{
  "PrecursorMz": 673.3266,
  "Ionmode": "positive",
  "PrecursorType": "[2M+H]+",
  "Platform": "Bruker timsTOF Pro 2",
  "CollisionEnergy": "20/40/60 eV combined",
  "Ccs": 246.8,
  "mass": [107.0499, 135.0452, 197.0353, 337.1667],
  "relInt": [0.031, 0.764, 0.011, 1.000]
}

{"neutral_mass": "336.1586", "formula": "C19H20N4O2", "diagnostic_ions": "135.0452 = methylenedioxybenzyl or methoxybenzoyl", "smiles": "COc1cccc(C(=O)N2CCCN(c3ccc(C#N)nc3)CC2)c1"}
